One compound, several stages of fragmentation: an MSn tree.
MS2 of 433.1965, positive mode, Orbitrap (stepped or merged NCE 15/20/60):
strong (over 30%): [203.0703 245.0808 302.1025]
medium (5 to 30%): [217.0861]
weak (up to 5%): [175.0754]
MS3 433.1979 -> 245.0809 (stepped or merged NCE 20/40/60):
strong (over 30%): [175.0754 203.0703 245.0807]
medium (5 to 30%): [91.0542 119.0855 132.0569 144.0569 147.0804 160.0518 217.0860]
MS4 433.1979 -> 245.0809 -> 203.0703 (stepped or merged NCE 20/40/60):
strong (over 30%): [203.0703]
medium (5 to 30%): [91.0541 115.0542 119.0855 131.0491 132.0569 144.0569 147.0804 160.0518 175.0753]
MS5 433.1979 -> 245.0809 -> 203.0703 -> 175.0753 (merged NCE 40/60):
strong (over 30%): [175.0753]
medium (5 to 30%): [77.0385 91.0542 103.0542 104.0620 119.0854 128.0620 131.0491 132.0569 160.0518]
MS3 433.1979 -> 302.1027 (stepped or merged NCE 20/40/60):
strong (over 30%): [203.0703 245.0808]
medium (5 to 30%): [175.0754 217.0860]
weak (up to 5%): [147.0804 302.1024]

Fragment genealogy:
C22H29N2O7+ -(C8H16N2O3)-> C14H13O4+ -(C2H2O)-> C12H11O3+ -(CO)-> C11H11O2+
C22H29N2O7+ -(C6H13NO2)-> C16H16NO5+
{"adduct": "[M+H]+", "formula": "C22H28N2O7", "smiles": "Cc1c(CCC(=O)NCC(=O)NC(CC(C)C)C(=O)O)c(=O)oc2c(C)c(O)ccc12", "name": "EiM07-28458"}
